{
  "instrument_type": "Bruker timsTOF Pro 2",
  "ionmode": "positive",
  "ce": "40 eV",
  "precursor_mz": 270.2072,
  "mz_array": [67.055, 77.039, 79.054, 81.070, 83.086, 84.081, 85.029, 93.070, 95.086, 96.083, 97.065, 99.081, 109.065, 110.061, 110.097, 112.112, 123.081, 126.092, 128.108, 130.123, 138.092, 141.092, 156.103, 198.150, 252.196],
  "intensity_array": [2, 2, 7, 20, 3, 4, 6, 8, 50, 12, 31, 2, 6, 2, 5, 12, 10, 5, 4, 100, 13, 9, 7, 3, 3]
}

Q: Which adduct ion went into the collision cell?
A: [M+H]+
Q: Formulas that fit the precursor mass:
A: C15H27NO3 (+3.1 ppm), C13H24FN5 (-6.1 ppm), C8H24FN7O2 (+8.8 ppm)
Q: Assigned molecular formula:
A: C15H27NO3
Q: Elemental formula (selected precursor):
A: C15H28NO3+
Q: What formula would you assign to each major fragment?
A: 130.123 C7H16NO+, 97.065 C6H9O+, 95.086 C7H11+
Q: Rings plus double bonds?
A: 3
Q: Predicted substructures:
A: amide, alcohol, piperidine
Q: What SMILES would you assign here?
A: O=C(CCC1CCCCO1)N1CCC(CCO)CC1
